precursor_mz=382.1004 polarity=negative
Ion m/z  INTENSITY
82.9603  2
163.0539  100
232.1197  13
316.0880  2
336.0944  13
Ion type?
[M+HCOO]-
Monoisotopic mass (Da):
337.1020
Which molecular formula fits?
C11H17F2N5O3S
Major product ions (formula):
336.0944 C11H16F2N5O3S-, 163.0539 C5H11N2O2S-
Contained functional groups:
sulfonamide, urea, pyrrolidine, pyrazole
SMILES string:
CNS(=O)(=O)C1CCN(C(=O)Nc2cnn(C)c2C(F)F)C1
Instrument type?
Orbitrap ID-X
CE:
20% (normalized)
